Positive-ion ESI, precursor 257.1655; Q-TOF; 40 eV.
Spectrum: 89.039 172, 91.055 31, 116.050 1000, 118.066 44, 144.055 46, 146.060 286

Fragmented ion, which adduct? [M+H]+
Elemental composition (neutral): C16H20N2O
Exam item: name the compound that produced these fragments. 4-[(2-cyclopropylpyrrolidin-1-yl)methyl]-3-methoxybenzonitrile
Predicted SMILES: COc1cc(C#N)ccc1CN1CCCC1C1CC1
